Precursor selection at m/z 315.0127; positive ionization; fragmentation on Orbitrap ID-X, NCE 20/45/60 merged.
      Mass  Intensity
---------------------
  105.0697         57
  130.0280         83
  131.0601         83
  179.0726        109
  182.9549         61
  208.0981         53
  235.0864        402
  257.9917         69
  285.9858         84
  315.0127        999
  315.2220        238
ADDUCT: [M+H]+
FORMULA: C15H11BrN2O
SMILES: c1ccc2c(-c3ccc(Br)cc3)nn(C)c(=O)c2c1
